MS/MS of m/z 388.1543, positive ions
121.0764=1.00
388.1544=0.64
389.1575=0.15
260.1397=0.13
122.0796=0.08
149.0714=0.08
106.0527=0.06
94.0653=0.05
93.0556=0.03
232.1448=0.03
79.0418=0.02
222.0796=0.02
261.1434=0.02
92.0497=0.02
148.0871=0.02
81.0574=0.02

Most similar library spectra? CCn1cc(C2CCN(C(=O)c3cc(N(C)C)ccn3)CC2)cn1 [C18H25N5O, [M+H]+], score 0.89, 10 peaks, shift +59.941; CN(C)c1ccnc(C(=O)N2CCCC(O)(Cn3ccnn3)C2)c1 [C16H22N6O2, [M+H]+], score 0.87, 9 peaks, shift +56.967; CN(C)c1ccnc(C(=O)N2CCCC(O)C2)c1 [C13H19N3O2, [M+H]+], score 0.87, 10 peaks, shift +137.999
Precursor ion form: [M+H]+
Formulas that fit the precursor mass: C19H22ClN5O2 (+2.1 ppm), C25H22FNS (+3.4 ppm), C11H27Cl2N9S (-4.4 ppm), C18H23F2NO6 (-6.0 ppm), C20H25N3OS2 (+8.1 ppm); 98 CHNOPSFCl formulas within 10 ppm
Identify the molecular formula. C19H22ClN5O2
Which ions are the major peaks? 260.1397 C14H18N3O2+; 149.0714 C8H9N2O+; 121.0764 C7H9N2+; 106.0527 C6H6N2+; 94.0653 C6H8N+; 93.0556 C6H7N+
Top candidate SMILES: CN(C)c1ccnc(C(=O)N2CCCC(C(=O)Nc3ccc(Cl)cn3)C2)c1
Q: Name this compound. N-(5-chloropyridin-2-yl)-1-[4-(dimethylamino)pyridine-2-carbonyl]piperidine-3-carboxamide
Instrument: Bruker timsTOF Pro 2
Energy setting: stepped 20/40/60 eV
CCS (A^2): 197.9
